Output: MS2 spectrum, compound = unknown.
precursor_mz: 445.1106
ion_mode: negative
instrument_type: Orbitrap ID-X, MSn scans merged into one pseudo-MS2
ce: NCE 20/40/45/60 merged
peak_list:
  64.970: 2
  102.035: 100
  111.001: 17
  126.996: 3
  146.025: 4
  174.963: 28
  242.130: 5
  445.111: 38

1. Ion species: [M-H]-
2. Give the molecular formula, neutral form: C21H23ClN4O3S
3. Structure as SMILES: O=c1c2ccccc2c(CNS(=O)(=O)c2cccc(Cl)c2)nn1CCN1CCCC1
